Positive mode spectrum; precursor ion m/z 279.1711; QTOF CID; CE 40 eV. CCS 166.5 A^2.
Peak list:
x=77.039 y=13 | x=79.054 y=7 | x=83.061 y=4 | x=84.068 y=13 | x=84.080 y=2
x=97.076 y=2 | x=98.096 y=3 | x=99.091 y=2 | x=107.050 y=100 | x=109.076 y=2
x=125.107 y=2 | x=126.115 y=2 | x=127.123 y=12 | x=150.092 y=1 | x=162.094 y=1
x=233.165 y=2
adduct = [M+H]+
formula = C15H22N2O3
smiles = CCC(C(=O)O)N1CCN(Cc2cccc(O)c2)CC1
name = 2-{4-[(3-hydroxyphenyl)methyl]piperazin-1-yl}butanoic acid
